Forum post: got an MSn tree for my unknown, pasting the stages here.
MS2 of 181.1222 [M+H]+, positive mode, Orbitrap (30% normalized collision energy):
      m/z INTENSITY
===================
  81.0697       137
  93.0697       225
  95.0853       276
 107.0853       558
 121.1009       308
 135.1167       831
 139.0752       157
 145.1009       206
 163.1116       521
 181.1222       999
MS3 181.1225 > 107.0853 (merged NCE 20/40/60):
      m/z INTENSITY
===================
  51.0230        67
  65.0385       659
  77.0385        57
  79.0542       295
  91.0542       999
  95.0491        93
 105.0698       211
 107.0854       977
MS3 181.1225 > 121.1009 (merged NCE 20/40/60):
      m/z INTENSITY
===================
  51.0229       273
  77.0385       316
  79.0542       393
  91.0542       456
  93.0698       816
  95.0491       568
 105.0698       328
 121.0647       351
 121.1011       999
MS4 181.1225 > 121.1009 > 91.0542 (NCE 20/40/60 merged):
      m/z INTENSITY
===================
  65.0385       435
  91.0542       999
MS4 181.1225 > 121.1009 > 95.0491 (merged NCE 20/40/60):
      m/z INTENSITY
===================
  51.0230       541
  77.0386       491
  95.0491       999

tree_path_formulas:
C11H17O2+ -(C3H6O2)-> C8H11+
C11H17O2+ -(C2H4O2)-> C9H13+ -(C2H6)-> C7H7+
Neutral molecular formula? C11H16O2. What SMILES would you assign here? O1C(=O)C=C2C(C)(C)CCCC12C. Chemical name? Dihydroactinidiolide.
